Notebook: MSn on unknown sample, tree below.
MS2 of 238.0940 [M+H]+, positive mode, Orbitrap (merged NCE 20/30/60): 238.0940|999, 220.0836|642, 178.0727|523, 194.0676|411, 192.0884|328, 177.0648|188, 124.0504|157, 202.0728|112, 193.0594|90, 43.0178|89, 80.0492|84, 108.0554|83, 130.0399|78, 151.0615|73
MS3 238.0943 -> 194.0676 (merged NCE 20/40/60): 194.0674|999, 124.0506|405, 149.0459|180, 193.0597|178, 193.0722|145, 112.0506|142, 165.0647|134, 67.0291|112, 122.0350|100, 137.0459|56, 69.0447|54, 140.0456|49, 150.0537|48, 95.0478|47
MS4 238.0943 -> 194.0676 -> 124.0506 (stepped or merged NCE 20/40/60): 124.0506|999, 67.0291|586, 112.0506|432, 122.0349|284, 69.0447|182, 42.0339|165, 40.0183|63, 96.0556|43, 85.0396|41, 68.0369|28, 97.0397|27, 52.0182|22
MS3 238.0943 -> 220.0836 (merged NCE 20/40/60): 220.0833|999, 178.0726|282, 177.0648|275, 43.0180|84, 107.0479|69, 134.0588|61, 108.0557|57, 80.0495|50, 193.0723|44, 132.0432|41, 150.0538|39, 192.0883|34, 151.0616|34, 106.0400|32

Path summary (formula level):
C9H12N5O3+ -(C2H4O)-> C7H8N5O2+
C9H12N5O3+ -(H2O)-> C9H10N5O2+
What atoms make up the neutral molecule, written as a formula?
C9H11N5O3
Elucidated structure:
CC(O)C(O)c1cnc2[nH]c(N)nc(=O)c2n1
